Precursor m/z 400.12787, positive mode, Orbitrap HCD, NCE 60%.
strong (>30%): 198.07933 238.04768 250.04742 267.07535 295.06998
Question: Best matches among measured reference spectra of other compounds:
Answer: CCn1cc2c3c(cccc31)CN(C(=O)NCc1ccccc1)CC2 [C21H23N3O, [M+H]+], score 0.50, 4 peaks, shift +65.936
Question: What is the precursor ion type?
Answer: [M+H]+
Question: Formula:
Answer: C18H17F4N3O3
Question: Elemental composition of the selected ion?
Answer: C18H18F4N3O3+
Question: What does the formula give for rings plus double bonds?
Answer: 10
Question: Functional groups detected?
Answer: amide; alcohol; primary amine; benzene ring; pyridine; pyrrolidine; trifluoromethyl
Question: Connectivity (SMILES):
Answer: NCc1cc(Oc2cccc(C(=O)N3CC(O)C(F)C3)c2)nc(C(F)(F)F)c1
